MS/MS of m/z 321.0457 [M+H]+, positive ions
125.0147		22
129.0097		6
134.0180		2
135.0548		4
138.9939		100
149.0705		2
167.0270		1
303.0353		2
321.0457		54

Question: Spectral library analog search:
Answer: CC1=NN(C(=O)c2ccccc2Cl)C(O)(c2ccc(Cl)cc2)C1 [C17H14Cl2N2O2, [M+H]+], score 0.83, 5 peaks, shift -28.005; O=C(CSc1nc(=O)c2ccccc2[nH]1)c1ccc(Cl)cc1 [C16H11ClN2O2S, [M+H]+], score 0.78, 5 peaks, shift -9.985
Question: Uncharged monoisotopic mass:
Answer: 320.0386
Question: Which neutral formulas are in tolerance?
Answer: C15H13ClN2O2S (-0.6 ppm), C11H3F3N8O (+0.7 ppm), C8H10ClFN8OS (+4.2 ppm), C10H7F3N4O5 (+4.9 ppm); 46 CHNOPSFCl formulas within 5 ppm
Question: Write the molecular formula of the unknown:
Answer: C15H13ClN2O2S
Question: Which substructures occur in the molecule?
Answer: ketone; thioether; benzene ring; pyrimidine; aryl chloride
Question: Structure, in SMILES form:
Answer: c1cc(C(=O)CSc2nc(=O)[nH]c3c2CCC3)ccc1Cl
Question: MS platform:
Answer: Orbitrap ID-X
Question: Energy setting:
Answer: stepped or merged NCE 20/30/60
